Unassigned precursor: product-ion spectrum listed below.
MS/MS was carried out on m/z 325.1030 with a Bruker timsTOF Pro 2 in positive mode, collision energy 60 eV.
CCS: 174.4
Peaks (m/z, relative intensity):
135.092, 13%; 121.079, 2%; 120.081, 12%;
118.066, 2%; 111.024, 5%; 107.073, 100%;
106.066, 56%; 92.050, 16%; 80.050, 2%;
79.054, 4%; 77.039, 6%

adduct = [M+H]+
neutral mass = 324.0944
precursor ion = C15H18FN2O3S+
fragments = 120.081 C8H10N+, 111.024 C6H4FO+, 107.073 C7H9N+, 79.054 C6H7+
formula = C15H17FN2O3S
rdbe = 8
groups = methoxy, sulfonamide, benzene ring, pyridine, aryl fluoride
smiles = c1c(S(=O)(=O)NCCc2ccc(C)nc2)ccc(F)c1OC
name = 4-fluoro-3-methoxy-N-[2-(6-methylpyridin-3-yl)ethyl]benzene-1-sulfonamide
